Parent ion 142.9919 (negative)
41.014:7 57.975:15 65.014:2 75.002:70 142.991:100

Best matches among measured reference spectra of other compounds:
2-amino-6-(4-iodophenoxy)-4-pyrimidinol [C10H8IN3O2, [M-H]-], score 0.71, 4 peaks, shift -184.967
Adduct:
[M-H]-
Molecule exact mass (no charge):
143.9993
Candidate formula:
C4H4N2O2S
Class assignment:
Diazines
SMILES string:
O=C1CC(=O)NC(S)=N1
Annotated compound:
2-THIOBARBITURIC ACID
Which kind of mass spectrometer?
Orbitrap ID-X
Energy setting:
stepped or merged NCE 20/45/60
